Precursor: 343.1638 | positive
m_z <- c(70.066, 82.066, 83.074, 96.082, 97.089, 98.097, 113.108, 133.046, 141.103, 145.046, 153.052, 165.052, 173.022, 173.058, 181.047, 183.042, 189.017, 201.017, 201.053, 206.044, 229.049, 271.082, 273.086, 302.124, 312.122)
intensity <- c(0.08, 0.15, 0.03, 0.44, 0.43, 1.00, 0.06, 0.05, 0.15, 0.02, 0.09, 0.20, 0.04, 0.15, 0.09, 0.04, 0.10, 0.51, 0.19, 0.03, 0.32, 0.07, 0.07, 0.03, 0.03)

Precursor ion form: [M+H]+. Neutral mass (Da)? 342.1555. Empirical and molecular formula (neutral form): C17H21F3N2O2. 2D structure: C=CCOc1ccc(C(F)(F)F)cc1C(=O)NC1CCN(C)CC1. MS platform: Bruker timsTOF Pro 2. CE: 40 eV. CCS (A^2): 181.4.
